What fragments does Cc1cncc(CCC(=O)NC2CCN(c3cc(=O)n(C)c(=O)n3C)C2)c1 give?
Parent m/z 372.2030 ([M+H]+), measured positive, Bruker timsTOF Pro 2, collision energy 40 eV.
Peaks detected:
m/e	INTENSITY	label
82.0288	10	C4H4NO+
106.0655	8	C7H8N+
120.0811	22	C8H10N+
148.0762	26	C9H10NO+
151.0872	30	C8H11N2O+
165.1029	10	C9H13N2O+
189.1025	8	C11H13N2O+
208.1086	100	C10H14N3O2+
217.1338	12	C13H17N2O+
225.1350	13	C10H17N4O2+
234.1606	67	C13H20N3O+
372.2041	29	C19H26N5O3+
Collision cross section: 186.2
